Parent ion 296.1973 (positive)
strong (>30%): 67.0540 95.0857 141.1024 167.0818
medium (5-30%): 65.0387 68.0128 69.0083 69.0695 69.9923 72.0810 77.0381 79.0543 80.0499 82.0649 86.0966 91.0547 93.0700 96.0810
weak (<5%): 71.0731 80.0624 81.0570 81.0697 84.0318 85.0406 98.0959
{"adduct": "[M+H]+", "formula": "C15H25N3O3", "precursor_ion": "C15H26N3O3+", "smiles": "c1(NC(=O)NC2CCCCC2CO)cc(C(C)(C)C)on1", "instrument": "Bruker timsTOF Pro 2", "collision_energy": "60 eV", "ccs": "176.0"}
